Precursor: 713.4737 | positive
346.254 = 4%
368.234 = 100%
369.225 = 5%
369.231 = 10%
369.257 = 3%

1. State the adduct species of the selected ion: [2M+Na]+
2. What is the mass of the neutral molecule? 345.2416
3. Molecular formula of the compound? C20H31N3O2
4. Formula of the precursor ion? C40H62N6NaO4+
5. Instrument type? Bruker timsTOF Pro 2
6. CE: 20 eV
7. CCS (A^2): 279.6
